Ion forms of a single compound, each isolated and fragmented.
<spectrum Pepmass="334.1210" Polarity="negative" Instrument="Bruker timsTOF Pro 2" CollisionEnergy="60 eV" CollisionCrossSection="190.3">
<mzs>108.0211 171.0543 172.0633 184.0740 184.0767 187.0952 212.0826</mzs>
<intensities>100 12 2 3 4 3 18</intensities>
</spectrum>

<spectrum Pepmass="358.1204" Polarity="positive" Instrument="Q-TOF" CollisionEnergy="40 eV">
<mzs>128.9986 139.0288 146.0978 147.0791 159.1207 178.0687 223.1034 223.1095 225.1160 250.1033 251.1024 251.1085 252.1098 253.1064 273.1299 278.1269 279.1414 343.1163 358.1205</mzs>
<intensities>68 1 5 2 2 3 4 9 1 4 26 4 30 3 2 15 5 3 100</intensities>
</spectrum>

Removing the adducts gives 335.1283 from 334.1210 as [M-H]-; 335.1312 from 358.1204 as [M+Na]+.
{"formula": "C16H21N3O3S", "fragments": "from the [M+Na]+ precursor, 278.1269 C15H17N3NaO+, 252.1098 C13H15N3NaO+, 250.1033 C12H16N3OS+, 146.0978 C10H12N+, 128.9986 C3H6NaO2S+", "smiles": "CC(C)c1ccc(C(=O)Nc2ccn(CCS(C)(=O)=O)n2)cc1"}
